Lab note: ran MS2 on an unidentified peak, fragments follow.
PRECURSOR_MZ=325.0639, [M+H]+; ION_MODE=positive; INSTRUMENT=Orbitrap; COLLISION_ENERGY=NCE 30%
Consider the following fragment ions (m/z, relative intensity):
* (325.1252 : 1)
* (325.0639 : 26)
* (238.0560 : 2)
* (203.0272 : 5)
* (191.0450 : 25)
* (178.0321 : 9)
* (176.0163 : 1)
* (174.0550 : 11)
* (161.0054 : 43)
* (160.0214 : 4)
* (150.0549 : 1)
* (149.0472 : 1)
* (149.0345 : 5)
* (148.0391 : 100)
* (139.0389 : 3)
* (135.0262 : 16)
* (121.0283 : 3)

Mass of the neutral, [M+H]+ basis: 325.0639 - 1.0073 = 324.0566 Da
With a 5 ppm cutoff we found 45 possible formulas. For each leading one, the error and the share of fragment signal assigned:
C17H12N2O3S -0.7 ppm, 100%
C8H14FN6O3PS -1.1 ppm, 100%
C11H13N6O2PS +2.4 ppm, 88%
C12H12F4N2O2S +3.3 ppm, 97%
C10H9FN8O2S +4.0 ppm, 88%
Candidate C17H12N2O3S preferred (-0.7 ppm, RDBE 13); candidates such as C8H14FN6O3PS achieve the same coverage only with more heteroatom kinds.
Breaking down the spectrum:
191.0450 C9H7N2O3+, loss of C8H6S
178.0321 C9H8NOS+, loss of C8H5NO2
161.0054 C9H5OS+, loss of C8H8N2O2
148.0391 C8H6NO2+, loss of C9H7NOS
135.0262 C8H7S+, loss of C9H6N2O3
Parts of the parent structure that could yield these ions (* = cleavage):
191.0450 *C(=O)NN=Cc1ccc2c(c1)OCO2
178.0321 *NC(=O)c1csc2ccccc12
161.0054 *C(=O)c1csc2ccccc12
148.0391 *N=Cc1ccc2c(c1)OCO2
Correct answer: N(=Cc1ccc2c(c1)OCO2)NC(=O)c1csc2ccccc12 with formula C17H12N2O3S
